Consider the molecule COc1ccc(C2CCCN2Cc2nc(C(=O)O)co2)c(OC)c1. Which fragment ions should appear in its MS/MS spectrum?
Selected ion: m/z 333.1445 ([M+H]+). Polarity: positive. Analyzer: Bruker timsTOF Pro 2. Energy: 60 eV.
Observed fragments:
77.039|25,82.065|17,91.054|48,96.008|17,103.054|12,105.070|19,115.055|14,116.062|12,117.070|14,121.065|100
133.065|22,137.060|14,144.058|14,145.065|25,151.076|31,160.089|16,161.060|50,175.076|12,176.084|19
CCS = 175.2
